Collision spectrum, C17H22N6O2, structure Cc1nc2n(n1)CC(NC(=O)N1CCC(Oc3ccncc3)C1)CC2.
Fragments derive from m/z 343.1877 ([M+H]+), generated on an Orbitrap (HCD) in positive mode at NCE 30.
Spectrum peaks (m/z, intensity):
Peak m/z,relative abundance,assignment
70.065,0.38,C4H8N+
96.044,0.43,C5H6NO+
179.093,1.00,C8H11N4O+
248.151,0.32,C12H18N5O+
343.187,0.06,C17H23N6O2+
